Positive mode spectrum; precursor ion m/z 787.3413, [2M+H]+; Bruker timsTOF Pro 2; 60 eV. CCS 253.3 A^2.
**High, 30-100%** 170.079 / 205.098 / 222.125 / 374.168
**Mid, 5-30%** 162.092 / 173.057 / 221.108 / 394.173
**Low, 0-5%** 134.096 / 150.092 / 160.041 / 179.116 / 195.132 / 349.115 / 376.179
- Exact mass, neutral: 393.1664
- Formula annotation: C20H22F3N3O2
- Major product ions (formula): 374.168 C20H22F2N3O2+, 173.057 C9H8F3+
- What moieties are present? amide, urea, benzene ring, trifluoromethyl
- Report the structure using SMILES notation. c1cc(C(=O)N(C)C)ccc1CNC(=O)NC(C)c1ccc(C(F)(F)F)cc1
